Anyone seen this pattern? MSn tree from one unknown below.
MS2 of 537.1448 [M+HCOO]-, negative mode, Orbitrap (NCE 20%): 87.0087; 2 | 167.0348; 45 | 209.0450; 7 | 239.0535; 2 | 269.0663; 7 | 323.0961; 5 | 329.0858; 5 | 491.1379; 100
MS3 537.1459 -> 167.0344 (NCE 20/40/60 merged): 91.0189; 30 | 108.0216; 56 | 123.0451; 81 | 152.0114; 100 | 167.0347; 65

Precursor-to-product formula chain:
C21H29O16- -(C13H22O12)-> C8H7O4-
Formula: C20H28O14
Smiles: COc1cc(C(=O)OCC2OC(OC3(CO)OC(CO)C(O)C3O)C(O)C(O)C2O)ccc1O
Name: 6-O-Vanilloylsucrose
